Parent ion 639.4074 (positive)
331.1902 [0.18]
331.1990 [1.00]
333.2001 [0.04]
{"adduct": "[2M+Na]+", "formula": "C17H28N2O3", "fragments": "331.1990 C17H28N2NaO3+", "instrument": "Bruker timsTOF Pro 2", "collision_energy": "40 eV"}
